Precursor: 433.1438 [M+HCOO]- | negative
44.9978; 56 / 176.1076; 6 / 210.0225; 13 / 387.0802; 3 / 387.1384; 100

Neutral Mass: 388.1457
Candidate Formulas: C20H24N2O4S (-0.2 ppm), C18H18F2N6O2 (-0.9 ppm), C13H19ClF2N10 (+1.3 ppm), C28H20O2 (-1.9 ppm); 66 CHNOPSFCl formulas within 5 ppm
Formula: C20H24N2O4S
Fragments: 387.1384 C20H23N2O4S-; 210.0225 C9H8NO3S-; 176.1076 C11H14NO-
Rdbe: 10
Smiles: c1ccc(C2CN(C(=O)NCc3ccc(S(C)(=O)=O)cc3)CC(C)O2)cc1
Instrument: Orbitrap ID-X
Collision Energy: NCE 15%
